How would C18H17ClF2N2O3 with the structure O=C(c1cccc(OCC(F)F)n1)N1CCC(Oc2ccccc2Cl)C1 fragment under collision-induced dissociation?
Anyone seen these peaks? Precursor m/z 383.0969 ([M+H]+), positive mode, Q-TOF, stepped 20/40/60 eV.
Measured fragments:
{"peaks": [[93.021, 186], [94.029, 198, "C5H4NO+"], [110.040, 25, "C6H5FN+"], [158.042, 1000, "C7H6F2NO+"], [176.052, 87], [186.036, 232, "C8H6F2NO2+"], [255.094, 111, "C12H13F2N2O2+"], [383.098, 726, "C18H18ClF2N2O3+"]]}
